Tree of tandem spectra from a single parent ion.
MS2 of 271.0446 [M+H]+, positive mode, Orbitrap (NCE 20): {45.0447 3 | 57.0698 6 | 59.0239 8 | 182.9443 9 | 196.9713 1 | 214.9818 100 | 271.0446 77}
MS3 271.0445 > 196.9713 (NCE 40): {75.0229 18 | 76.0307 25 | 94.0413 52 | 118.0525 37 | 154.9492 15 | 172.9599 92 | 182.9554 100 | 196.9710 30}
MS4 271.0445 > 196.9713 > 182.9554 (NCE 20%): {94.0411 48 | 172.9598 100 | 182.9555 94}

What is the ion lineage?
C11H16BrN2O+ -(C4H10O)-> C7H6BrN2+ -(CH2)-> C6H4BrN2+
{"formula": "C11H15BrN2O", "smiles": "CCCCNNC(=O)c1ccc(Br)cc1"}
